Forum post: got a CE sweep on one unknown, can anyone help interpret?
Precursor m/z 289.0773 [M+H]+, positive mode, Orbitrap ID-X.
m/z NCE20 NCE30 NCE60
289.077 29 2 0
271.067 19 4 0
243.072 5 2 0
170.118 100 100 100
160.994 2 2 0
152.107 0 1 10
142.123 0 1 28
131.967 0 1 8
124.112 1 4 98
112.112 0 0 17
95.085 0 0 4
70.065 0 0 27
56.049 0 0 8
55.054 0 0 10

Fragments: 271.067 C12H16ClN2OS+; 170.118 C9H16NO2+; 142.123 C8H16NO+; 124.112 C8H14N+; 112.112 C7H14N+; 70.065 C4H8N+; 55.054 C4H7+
Formula: C12H17ClN2O2S
Smiles: CCC1(C(=O)O)CCN(Cc2ncc(Cl)s2)CC1
Name: 1-[(5-chloro-1,3-thiazol-2-yl)methyl]-4-ethylpiperidine-4-carboxylic acid
